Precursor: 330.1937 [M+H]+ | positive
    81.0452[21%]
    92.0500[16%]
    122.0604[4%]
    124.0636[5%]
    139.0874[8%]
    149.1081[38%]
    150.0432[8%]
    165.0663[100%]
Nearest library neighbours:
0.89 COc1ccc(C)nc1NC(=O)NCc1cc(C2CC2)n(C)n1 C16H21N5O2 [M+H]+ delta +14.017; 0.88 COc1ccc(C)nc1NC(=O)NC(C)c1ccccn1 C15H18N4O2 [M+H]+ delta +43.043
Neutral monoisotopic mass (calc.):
329.1852
What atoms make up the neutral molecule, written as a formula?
C17H23N5O2
Major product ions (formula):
165.0663 C8H9N2O2+; 149.1081 C9H13N2+; 81.0452 C4H5N2+
Candidate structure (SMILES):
COc1ccc(C)nc1NC(=O)NCc1ccn(C2CCCC2)n1
Instrument:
Bruker timsTOF Pro 2
Collision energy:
40 eV
CCS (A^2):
178.9
